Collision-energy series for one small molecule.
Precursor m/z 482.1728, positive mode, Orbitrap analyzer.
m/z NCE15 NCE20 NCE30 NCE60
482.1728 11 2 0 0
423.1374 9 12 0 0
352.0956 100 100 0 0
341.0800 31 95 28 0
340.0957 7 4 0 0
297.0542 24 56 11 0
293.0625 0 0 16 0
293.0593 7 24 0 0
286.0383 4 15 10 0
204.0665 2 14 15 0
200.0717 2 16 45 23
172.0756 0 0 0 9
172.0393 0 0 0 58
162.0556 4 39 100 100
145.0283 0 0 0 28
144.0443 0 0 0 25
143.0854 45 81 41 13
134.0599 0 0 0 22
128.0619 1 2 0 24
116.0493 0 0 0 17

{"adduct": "[M+H]+", "fragments": "423.1374 C23H23N2O4S+; 352.0956 C15H18N3O5S+; 297.0542 C12H13N2O5S+; 293.0593 C13H13N2O4S+; 143.0854 C11H11+; 128.0619 C10H8+", "formula": "C25H27N3O5S", "smiles": "CCc1noc(NC(C)=O)c1-c1ccc(OC)c(S(=O)(=O)N2CC=C(c3ccccc3)CC2)c1", "name": "N-(3-ETHYL-4-{4-METHOXY-3-[(4-PHENYL-1,2,3,6-TETRAHYDROPYRIDIN-1-YL)SULFONYL]PHENYL}-1,2-OXAZOL-5-YL)ACETAMIDE"}
